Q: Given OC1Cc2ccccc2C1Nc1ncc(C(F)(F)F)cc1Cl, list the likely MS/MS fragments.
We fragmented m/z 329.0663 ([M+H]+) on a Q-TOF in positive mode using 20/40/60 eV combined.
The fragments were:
77.039:6 79.055:7 91.055:5 103.055:7 105.070:24 115.055:7 133.065:100 197.009:11
